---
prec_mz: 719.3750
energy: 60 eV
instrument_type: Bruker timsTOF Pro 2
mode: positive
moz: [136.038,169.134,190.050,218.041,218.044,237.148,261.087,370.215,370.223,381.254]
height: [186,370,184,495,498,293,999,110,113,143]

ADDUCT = [2M+H]+
FORMULA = C19H25N3O4
FRAGMENTS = 261.087 C13H13N2O4+, 218.044 C11H8NO4+, 190.050 C10H8NO3+, 136.038 C7H6NO2+
SMILES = CN1CC(C(=O)Nc2ccc(C(=O)NC3CCCCC3)c(O)c2)CC1=O
NAME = N-[4-(cyclohexylcarbamoyl)-3-hydroxyphenyl]-1-methyl-5-oxopyrrolidine-3-carboxamide
